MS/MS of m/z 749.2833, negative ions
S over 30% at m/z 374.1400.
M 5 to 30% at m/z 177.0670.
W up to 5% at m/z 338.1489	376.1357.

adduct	[2M-H]-
formula	C18H22ClN5O2
fragments	177.0670 C9H9N2O2-
groups	amide; pyridine; piperazine; pyrimidine; aryl chloride
smiles	Cc1nc(C)c(CCC(=O)N2CCN(c3ccc(Cl)cn3)CC2)c(=O)[nH]1
instrument	Bruker timsTOF Pro 2
collision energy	20/40/60 eV combined
ccs	266.9
